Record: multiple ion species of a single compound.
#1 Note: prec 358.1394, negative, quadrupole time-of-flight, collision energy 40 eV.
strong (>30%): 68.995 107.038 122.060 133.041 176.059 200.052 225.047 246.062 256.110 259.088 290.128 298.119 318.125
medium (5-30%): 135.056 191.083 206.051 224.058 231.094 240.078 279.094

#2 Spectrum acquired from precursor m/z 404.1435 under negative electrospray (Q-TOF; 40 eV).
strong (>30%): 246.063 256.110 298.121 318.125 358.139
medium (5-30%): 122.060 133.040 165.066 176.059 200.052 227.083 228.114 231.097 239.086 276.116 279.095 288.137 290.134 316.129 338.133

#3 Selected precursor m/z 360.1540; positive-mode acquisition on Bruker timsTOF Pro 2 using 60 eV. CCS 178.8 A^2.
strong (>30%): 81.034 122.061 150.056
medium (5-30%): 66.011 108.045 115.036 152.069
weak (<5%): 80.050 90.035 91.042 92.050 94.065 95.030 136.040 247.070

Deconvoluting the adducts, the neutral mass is 359.1467 from 358.1394 as [M-H]-, 359.1453 from 404.1435 as [M+HCOO]-, 359.1467 from 360.1540 as [M+H]+.
{"formula": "C16H20F3N3O3", "fragments": "from the [M-H]- precursor, 318.125 C16H17FN3O3-, 246.062 C10H9F3N2O2-, 200.052 C9H8F2NO2-, 122.060 C7H8NO-, 107.038 C6H5NO-", "smiles": "COc1cc(C(=O)N2CC(NC(C)=O)CCC2C(F)(F)F)cc(C)n1"}
